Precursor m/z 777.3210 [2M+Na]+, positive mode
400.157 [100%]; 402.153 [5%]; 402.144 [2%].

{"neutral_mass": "377.1661", "formula": "C20H27NO4S", "instrument": "Bruker timsTOF Pro 2", "collision_energy": "60 eV", "ccs": "270.1"}
